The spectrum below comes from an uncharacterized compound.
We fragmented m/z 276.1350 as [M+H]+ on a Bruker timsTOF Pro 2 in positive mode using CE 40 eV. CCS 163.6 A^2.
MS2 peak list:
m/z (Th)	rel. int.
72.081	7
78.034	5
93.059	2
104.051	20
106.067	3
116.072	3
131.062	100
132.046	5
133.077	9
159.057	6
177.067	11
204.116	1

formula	C14H17N3O3
smiles	CCN(C(=O)Cc1cnn2ccccc12)C(C)C(=O)O
name	2-(N-ethyl-2-{pyrazolo[1,5-a]pyridin-3-yl}acetamido)propanoic acid
